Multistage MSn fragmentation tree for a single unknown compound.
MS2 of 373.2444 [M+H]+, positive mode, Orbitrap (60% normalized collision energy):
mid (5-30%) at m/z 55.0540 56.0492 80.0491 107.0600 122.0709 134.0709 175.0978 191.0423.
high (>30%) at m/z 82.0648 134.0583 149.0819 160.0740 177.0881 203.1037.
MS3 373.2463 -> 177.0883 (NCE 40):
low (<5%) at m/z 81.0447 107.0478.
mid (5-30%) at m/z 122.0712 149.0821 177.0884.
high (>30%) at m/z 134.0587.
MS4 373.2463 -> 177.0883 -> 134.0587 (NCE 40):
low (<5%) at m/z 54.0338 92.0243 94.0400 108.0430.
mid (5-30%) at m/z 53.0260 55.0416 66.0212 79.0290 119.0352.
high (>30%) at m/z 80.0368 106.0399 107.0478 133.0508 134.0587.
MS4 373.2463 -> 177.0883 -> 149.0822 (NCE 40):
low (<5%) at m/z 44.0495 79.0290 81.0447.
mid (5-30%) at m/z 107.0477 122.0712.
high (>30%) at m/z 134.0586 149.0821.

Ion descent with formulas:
C18H29N8O+ -(C11H20N2O)-> C7H9N6+ -(CH3N2)-> C6H6N4+
C18H29N8O+ -(C11H20N2O)-> C7H9N6+ -(N2)-> C7H9N4+
Anyone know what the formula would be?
C18H28N8O
Q: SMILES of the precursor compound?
CC1CCC(NC(=O)CN2CCN(c3ncnc4c3nnn4C)CC2)CC1
